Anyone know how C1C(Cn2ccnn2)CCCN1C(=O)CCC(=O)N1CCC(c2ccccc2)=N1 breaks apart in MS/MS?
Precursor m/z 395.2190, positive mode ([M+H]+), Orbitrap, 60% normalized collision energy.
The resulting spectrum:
mz,intensity,formula
44.0495,6,C2H6N+
81.0698,11,C6H9+
95.0491,9,C6H7O+
98.0600,6,C5H8NO+
98.0963,22,C6H12N+
130.0651,100,C9H8N+
138.0914,6,C8H12NO+
152.1071,12,C9H14NO+
